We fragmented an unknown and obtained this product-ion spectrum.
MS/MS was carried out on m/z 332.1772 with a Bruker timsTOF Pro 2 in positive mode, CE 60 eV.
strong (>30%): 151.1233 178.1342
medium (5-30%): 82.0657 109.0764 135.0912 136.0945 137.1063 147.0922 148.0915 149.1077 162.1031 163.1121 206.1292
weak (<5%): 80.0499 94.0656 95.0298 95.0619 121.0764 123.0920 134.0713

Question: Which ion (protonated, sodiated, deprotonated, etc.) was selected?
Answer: [M+H]+
Question: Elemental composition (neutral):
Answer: C18H22FN3O2
Question: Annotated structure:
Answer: CC(C)c1nc2c(n1C)CCN(C(=O)COc1ccc(F)cc1)C2
Question: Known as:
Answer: 2-(4-fluorophenoxy)-1-[1-methyl-2-(propan-2-yl)-1H,4H,5H,6H,7H-imidazo[4,5-c]pyridin-5-yl]ethan-1-one
